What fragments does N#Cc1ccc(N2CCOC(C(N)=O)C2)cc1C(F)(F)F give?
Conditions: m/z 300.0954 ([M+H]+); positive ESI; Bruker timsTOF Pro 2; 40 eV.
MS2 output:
142.053 (7), 179.042 (11), 191.043 (23), 197.033 (32), 199.049 (100), 211.048 (11), 212.056 (17), 225.064 (29), 227.043 (5), 227.080 (49), 237.064 (12), 255.075 (55)
